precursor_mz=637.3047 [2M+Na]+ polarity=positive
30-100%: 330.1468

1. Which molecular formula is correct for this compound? C20H21NO2
2. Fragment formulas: 330.1468 C20H21NNaO2+
3. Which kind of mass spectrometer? Bruker timsTOF Pro 2
4. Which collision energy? 20/40/60 eV combined
5. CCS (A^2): 238.9
